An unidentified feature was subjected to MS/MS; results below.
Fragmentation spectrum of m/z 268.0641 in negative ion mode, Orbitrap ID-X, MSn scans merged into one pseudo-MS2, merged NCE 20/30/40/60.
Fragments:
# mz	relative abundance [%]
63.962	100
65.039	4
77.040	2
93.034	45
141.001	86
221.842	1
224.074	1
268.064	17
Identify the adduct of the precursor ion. [M-H]-. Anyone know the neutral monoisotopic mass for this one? 269.0722. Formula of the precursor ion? C12H14NO4S-. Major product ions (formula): 141.001 C6H5O2S-; 93.034 C6H5O-; 63.962 O2S-. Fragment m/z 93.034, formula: C6H5O-. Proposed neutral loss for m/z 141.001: C6H9NO2. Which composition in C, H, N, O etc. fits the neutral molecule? C12H15NO4S. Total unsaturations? 6. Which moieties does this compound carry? carboxylic acid; sulfonamide; benzene ring; piperidine. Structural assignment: O=C(O)C1CCCCN1S(=O)(=O)c1ccccc1.
